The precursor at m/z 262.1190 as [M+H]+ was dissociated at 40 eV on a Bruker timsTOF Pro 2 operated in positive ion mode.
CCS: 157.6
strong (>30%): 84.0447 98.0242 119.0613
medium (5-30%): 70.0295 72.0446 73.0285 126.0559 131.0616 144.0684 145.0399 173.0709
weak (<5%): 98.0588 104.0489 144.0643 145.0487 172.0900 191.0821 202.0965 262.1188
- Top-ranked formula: C13H15N3O3
- Best-matching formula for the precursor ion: C13H16N3O3+
- Which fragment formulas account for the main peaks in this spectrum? 126.0559 C6H8NO2+, 119.0613 C7H7N2+, 98.0242 C4H4NO2+, 84.0447 C4H6NO+, 73.0285 C3H5O2+
- Calculate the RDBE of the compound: 8
- Elucidated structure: O=C(O)CCNC(=O)CCn1cnc2ccccc21
